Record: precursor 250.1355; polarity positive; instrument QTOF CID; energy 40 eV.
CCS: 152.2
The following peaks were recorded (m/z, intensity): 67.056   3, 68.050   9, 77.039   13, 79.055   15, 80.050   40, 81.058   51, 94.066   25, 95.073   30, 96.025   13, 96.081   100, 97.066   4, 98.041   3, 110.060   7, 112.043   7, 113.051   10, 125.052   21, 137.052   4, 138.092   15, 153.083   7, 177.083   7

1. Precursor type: [M+H]+
2. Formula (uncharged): C13H16FN3O
3. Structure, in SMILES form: Cc1noc(C)c1C(C)CNc1ccc(F)cn1
4. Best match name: N-[2-(3,5-dimethyl-1,2-oxazol-4-yl)propyl]-5-fluoropyridin-2-amine
